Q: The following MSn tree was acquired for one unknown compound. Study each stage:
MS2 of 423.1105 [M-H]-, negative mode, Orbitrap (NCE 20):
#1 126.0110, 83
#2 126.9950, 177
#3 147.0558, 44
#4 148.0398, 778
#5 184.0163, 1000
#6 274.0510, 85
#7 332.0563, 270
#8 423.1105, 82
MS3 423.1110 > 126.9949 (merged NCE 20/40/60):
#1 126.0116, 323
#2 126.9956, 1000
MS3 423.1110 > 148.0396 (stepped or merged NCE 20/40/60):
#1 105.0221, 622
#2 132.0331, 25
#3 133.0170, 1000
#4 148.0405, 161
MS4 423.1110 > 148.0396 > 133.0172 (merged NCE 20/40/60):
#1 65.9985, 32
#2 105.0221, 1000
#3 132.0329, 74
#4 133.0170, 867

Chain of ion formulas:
C23H20ClN2O4- -(C17H16N2O3)-> C6H4ClO-
C23H20ClN2O4- -(C15H14ClNO2)-> C8H6NO2- -(CH3)-> C7H3NO2-
Formula	C23H21ClN2O4
Smiles	COc1cccc(C=NNC(=O)COc2ccc(Cl)cc2)c1OCc1ccccc1
